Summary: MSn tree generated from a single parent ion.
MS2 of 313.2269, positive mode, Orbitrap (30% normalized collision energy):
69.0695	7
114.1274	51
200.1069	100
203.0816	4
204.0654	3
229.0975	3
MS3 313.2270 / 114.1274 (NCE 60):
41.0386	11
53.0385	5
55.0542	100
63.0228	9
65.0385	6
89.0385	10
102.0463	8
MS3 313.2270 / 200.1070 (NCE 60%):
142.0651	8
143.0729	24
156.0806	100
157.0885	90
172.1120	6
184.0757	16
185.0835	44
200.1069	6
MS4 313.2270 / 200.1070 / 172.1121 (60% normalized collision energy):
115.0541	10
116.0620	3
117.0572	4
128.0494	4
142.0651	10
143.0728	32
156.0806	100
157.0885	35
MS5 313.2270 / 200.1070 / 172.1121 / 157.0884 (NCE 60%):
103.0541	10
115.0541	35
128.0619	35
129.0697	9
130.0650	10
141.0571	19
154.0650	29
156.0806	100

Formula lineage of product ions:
C20H29N2O+, minus C13H13NO gives C7H16N+
C20H29N2O+, minus C7H15N gives C13H14NO+, minus CO gives C12H14N+, minus CH3 gives C11H11N+
So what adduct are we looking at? [M+H]+. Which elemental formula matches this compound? C20H28N2O. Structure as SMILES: CCc1ccc2[nH]c(C)c(CN3CCCCC3CC)c(=O)c2c1.
